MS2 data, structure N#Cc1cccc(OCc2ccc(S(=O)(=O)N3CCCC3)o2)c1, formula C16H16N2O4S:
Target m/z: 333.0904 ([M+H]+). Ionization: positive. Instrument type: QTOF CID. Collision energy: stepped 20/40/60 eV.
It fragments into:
mass/charge	intensity
70.065	0.24
80.026	0.02
108.045	0.08
115.054	0.03
150.092	1.00
198.055	0.02
215.061	0.03
333.091	0.18
Collision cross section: 164.7
